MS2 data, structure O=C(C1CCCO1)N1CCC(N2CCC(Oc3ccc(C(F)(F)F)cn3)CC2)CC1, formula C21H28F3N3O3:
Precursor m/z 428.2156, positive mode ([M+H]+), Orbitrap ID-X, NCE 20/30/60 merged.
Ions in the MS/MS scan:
abundant (above 30% of base peak): 124.1116; 265.1911
less abundant (5-30%): 44.0493; 81.0695; 84.0804; 428.2157
low abundance (below 5%): 71.0488; 79.0539
